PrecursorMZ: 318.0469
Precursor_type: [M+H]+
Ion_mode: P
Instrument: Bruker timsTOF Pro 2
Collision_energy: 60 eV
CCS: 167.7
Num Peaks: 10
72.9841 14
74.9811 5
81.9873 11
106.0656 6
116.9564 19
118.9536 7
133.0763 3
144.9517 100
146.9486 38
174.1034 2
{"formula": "C15H12ClN3OS", "smiles": "Cc1cc(NC(=O)c2sccc2Cl)n(-c2ccccc2)n1"}
